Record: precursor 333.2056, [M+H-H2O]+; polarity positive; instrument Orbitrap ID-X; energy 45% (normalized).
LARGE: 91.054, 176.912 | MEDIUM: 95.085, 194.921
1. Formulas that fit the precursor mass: C14H23FN10 (-0.7 ppm), C20H30O5 (-1.2 ppm), C13H27FN6O4 (+3.2 ppm), C13H30N6O3S (-3.2 ppm); 13 CHNOPSFCl formulas within 5 ppm
2. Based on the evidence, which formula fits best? C20H30O5
3. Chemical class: Diterpenoids
4. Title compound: kamebakaurin
5. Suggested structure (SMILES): C12CCC3C(=C)C(=O)C1(C(O)CC1C(C)(C)CCC(O)C12CO)C3O
